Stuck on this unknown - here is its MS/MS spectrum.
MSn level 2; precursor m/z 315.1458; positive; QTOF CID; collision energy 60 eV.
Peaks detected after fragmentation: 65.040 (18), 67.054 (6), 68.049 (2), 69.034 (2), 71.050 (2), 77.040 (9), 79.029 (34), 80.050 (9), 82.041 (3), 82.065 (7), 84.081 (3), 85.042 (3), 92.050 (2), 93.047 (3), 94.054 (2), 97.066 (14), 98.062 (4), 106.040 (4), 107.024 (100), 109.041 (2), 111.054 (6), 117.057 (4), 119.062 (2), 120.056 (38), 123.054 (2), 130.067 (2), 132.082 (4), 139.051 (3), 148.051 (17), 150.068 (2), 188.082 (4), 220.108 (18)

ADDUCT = [M+H]+
NEUTRAL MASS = 314.1379
FORMULA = C16H18N4O3
GROUPS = amide, methoxy, pyridine, pyrrolidine
SMILES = COC1CC(COc2cccnc2)N(C(=O)c2ccnnc2)C1
NAME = 4-[(2S,4R)-4-methoxy-2-[(pyridin-3-yloxy)methyl]pyrrolidine-1-carbonyl]pyridazine
